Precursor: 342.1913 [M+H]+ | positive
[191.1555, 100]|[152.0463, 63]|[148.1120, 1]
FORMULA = C18H23N5O2
SMILES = CCC1CN(c2ccccc2)CCN1C(=O)Nc1cc(OC)ncn1
INSTRUMENT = Bruker timsTOF Pro 2
COLLISION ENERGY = 20 eV
CCS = 186.6
